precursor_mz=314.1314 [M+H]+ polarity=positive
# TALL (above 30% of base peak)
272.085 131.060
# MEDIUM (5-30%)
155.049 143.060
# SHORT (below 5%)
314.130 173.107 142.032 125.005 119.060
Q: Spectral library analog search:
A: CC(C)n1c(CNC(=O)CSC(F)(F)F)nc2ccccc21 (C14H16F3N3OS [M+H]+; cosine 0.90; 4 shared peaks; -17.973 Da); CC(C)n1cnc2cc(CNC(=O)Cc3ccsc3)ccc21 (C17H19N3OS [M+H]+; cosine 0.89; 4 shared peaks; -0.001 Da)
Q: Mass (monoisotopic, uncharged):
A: 313.1249
Q: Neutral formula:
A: C17H19N3OS
Q: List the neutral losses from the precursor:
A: C3H6 (propene) to 272.085
Q: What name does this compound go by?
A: 5-METHYL-N-{[1-(PROPAN-2-YL)-1H-1,3-BENZODIAZOL-5-YL]METHYL}THIOPHENE-2-CARBOXAMIDE
Q: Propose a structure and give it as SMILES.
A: Cc1ccc(C(=O)NCc2ccc3c(c2)ncn3C(C)C)s1
Q: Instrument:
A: Orbitrap ID-X
Q: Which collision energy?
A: NCE 45%
